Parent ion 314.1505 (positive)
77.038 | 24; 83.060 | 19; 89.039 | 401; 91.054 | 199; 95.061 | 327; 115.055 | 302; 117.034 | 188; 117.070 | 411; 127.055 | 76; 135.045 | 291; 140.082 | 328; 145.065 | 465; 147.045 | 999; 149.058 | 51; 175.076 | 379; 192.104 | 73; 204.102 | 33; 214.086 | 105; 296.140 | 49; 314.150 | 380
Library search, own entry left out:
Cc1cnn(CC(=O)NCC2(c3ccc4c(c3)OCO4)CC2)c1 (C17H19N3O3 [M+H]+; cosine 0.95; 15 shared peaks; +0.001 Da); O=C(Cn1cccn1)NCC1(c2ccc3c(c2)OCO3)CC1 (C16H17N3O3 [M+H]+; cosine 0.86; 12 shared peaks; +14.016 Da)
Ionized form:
[M+H-H2O]+
Deduce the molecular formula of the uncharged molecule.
C17H21N3O4
Which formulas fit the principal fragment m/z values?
147.045 C9H7O2+; 145.065 C10H9O+; 117.070 C9H9+
Report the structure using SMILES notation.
CCOc1cc(C(=O)N2CCOC(c3nnc(C)o3)C2)ccc1C
Instrument:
Bruker timsTOF Pro 2
Energy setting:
20/40/60 eV combined
Collision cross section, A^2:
174.3
